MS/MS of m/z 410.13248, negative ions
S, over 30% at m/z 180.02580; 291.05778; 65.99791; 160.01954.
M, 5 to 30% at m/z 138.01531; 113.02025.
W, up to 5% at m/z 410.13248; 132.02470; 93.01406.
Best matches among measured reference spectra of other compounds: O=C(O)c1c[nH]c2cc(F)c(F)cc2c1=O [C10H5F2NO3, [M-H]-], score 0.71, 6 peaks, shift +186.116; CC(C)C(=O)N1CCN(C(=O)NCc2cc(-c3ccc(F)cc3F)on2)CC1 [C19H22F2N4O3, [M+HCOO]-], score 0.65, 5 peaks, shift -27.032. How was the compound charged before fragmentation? [M-H]-. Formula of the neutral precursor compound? C22H19F2N3O3. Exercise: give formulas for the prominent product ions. 113.02025 C6H3F2-, 65.99791 C3NO-. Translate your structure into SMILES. Cc1ccc(N2CC(C(=O)NCc3cc(-c4ccc(F)cc4F)on3)CC2=O)cc1. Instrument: Orbitrap ID-X. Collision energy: stepped or merged NCE 15/20/60.
